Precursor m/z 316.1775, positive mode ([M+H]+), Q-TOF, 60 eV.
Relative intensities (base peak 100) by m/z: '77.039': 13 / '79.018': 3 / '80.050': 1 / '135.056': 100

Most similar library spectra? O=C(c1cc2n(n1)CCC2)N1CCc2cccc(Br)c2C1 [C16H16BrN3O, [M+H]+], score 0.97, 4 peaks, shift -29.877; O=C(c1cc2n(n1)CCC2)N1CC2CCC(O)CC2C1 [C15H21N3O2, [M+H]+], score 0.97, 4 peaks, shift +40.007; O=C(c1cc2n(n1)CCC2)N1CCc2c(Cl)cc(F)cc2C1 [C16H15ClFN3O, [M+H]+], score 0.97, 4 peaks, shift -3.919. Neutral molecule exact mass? 315.1695. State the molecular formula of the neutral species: C16H21N5O2. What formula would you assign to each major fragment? 135.056 C7H7N2O+; 77.039 C6H5+. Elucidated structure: Cc1nnc(C2CCCN(C(=O)c3cc4n(n3)CCC4)C2C)o1.
